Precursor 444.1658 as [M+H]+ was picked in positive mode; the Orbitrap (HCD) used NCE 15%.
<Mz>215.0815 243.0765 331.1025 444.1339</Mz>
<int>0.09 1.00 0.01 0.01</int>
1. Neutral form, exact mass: 443.1594
2. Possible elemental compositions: C23H25NO8 (+1.1 ppm), C16H26Cl2F3N7 (+1.4 ppm), C24H21N5O4 (-1.9 ppm), C11H25F4N7O5S (+2.5 ppm), C14H22ClF4N9O (+3.0 ppm); 99 CHNOPSFCl formulas within 5 ppm
3. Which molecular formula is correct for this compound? C24H21N5O4
4. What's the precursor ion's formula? C24H22N5O4+
5. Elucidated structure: COc1ccccc1-c1ccc(=O)n(CC(=O)Nc2ccccc2-c2ccc(=O)n(C)n2)n1
